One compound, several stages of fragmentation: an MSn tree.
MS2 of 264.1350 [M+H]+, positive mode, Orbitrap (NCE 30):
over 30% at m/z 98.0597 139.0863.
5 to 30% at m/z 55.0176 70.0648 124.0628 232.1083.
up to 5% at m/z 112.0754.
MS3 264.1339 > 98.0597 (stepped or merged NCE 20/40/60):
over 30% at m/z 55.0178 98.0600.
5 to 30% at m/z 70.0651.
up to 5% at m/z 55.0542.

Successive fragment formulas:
C13H18N3O3+ -(C8H10N2O2)-> C5H8NO+
Which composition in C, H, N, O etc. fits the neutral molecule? C13H17N3O3
Q: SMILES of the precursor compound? COc1ncc(C)cc1NC(=O)C1CCCC(=O)N1
